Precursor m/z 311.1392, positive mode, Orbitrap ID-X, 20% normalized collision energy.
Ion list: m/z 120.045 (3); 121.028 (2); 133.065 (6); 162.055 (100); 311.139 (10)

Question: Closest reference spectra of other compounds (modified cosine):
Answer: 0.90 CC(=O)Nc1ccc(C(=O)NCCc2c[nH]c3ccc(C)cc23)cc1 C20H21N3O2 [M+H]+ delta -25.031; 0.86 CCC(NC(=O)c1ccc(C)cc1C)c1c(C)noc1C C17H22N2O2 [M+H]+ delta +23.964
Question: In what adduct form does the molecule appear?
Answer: [M+H]+
Question: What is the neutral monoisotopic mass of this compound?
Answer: 310.1317
Question: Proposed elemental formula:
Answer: C18H18N2O3
Question: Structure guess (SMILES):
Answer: CC(=O)Nc1ccc(C(=O)NCC2COc3ccccc32)cc1
